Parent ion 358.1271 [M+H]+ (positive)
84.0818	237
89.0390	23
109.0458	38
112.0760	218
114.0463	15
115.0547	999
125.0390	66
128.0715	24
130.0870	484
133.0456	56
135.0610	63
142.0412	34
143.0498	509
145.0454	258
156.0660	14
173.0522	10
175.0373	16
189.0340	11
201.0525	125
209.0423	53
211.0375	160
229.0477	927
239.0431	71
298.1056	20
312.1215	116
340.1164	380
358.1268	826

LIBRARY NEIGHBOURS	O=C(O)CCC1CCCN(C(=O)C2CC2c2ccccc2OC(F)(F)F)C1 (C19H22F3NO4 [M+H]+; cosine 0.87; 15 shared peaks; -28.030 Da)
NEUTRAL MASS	357.1188
FORMULA	C17H18F3NO4
FRAGMENTS	229.0477 C11H8F3O2+; 130.0870 C6H12NO2+; 115.0547 C9H7+
SMILES	O=C(O)C1CCCN(C(=O)C2CC2c2ccccc2OC(F)(F)F)C1
INSTRUMENT	Bruker timsTOF Pro 2
COLLISION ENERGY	stepped 20/40/60 eV
CCS	173.3
